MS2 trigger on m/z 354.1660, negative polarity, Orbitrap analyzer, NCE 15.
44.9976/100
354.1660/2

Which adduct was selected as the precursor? [M+HCOO]-
Which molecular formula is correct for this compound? C15H23N3O4
Write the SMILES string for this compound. COCCNC(=O)NCC1CCN(C(=O)c2ccoc2)CC1
